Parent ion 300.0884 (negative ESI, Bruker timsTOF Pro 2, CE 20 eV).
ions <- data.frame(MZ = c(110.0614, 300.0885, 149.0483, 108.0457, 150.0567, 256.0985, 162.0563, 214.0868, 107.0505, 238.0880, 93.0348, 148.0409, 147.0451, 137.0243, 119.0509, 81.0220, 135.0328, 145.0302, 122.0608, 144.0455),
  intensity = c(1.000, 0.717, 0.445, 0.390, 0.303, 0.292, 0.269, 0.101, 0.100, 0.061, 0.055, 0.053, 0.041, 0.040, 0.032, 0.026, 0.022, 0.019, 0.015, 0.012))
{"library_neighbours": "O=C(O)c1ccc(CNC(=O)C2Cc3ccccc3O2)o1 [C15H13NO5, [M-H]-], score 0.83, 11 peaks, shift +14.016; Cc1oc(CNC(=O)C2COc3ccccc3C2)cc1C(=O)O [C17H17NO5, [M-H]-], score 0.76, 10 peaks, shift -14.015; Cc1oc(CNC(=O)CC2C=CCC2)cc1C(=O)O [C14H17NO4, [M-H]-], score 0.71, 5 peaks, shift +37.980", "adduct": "[M-H]-", "candidate_formulas": "C11H18F3NO3S (-0.9 ppm), C16H15NO5 (+2.2 ppm), C14H20FNOS2 (-4.5 ppm), C8H20ClN5O3S (-6.2 ppm); 38 CHNOPSFCl formulas within 10 ppm", "formula": "C16H15NO5", "rdbe": "10", "smiles": "OC(=O)c1cc(CNC(=O)C2Cc3ccccc3O2)oc1C"}
